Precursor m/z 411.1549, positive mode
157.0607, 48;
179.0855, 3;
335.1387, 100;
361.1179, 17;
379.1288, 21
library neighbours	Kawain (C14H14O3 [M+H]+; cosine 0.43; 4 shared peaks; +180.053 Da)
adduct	[M+H]+
neutral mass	410.1478
formula	C22H22N2O6
class	Benzenoids > Benzene and substituted derivatives > Diphenylmethanes
smiles	COc1cc(OC)nc(OC(C(=O)O)C(OC)(c2ccccc2)c2ccccc2)n1
name	Darusentan
instrument	Orbitrap ID-X
collision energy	NCE 15%
